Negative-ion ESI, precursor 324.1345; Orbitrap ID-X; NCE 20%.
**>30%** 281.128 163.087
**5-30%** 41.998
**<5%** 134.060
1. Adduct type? [M-H]-
2. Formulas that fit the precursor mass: C12H20N7O2P (+0.5 ppm), C10H20F5N3O3 (-2.2 ppm), C18H19N3O3 (-2.7 ppm), C12H24ClN3O5 (+4.1 ppm), C11H19N9OS (-4.8 ppm); 20 CHNOPSFCl formulas within 5 ppm
3. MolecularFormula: C18H19N3O3
4. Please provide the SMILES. CN(C)C(=O)c1cccc(NC(=O)NC2COc3ccccc32)c1
